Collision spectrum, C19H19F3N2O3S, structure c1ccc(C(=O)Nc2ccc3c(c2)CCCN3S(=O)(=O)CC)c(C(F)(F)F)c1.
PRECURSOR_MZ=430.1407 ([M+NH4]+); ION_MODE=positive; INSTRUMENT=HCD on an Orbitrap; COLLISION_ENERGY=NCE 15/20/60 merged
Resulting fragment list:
mz,Int.,Ion
129.0573,7,C9H7N+
130.0652,14,C9H8N+
131.0731,5,C9H9N+
173.0210,96,C8H4F3O+
279.0931,19,C17H12FN2O+
299.0998,5,
319.1053,60,C17H14F3N2O+
413.1143,100,C19H20F3N2O3S+
